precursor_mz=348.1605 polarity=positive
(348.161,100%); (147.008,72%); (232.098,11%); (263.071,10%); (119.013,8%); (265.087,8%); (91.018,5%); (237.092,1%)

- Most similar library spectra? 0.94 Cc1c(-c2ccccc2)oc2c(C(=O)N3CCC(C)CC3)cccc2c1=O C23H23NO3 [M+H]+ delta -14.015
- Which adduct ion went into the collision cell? [M+H]+
- Formula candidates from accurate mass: C14H25F4NO2S (-2.8 ppm), C22H21NO3 (+3.1 ppm), C20H23F2NS (+3.7 ppm), C12H22ClF4N5 (+9.3 ppm); 55 CHNOPSFCl formulas within 10 ppm
- Which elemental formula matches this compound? C22H21NO3
- Formula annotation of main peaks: 265.087 C17H13O3+, 263.071 C17H11O3+
- Resolved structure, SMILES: c1(-c2oc3c(C(=O)N4CCCCC4)cccc3c(=O)c2C)ccccc1
- Best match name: 3-methyl-2-phenyl-8-(piperidine-1-carbonyl)-4H-chromen-4-one
- MS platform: Bruker timsTOF Pro 2
- Which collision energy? stepped 20/40/60 eV
- CCS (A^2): 181.7
